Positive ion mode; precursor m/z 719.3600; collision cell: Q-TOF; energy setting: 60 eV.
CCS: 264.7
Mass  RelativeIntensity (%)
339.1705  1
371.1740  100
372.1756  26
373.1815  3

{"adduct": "[2M+Na]+", "formula": "C19H25FN2O3", "precursor_ion": "C38H50F2N4NaO6+", "fragments": "371.1740 C19H25FN2NaO3+"}
